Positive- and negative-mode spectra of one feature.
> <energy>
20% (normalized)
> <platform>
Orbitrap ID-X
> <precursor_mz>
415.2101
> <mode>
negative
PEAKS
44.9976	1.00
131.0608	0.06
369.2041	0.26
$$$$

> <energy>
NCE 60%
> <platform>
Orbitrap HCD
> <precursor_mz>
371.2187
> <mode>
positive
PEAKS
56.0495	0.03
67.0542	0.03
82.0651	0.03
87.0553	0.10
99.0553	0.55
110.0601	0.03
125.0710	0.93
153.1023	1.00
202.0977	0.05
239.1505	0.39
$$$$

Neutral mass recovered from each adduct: 370.2119 from 415.2101 as [M+HCOO]-, 370.2114 from 371.2187 as [M+H]+.
Deduce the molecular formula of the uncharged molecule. C19H26N6O2
What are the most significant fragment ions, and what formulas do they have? from the [M+HCOO]- precursor, 369.2041 C19H25N6O2-; 131.0608 C8H7N2-
Predicted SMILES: Cc1nc2ccccc2n1CCNC(=O)N1CCC(N2CCNC2=O)CC1
